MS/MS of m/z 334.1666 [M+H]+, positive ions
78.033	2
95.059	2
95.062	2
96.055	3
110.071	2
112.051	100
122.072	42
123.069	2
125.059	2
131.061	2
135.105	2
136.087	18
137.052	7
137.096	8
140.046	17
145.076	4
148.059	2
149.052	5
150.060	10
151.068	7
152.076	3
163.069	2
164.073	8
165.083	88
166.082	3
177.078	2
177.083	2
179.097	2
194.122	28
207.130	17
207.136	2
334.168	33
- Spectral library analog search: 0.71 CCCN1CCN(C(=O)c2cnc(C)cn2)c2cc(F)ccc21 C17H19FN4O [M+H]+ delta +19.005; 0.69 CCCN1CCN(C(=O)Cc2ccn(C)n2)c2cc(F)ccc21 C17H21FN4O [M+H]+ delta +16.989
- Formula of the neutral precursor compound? C16H20FN5O2
- formula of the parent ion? C16H21FN5O2+
- What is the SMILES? CCCN1CCN(C(=O)Cn2ncn(C)c2=O)c2cc(F)ccc21
- MS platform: Bruker timsTOF Pro 2
- Energy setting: 20/40/60 eV combined
- Collision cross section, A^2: 171.1
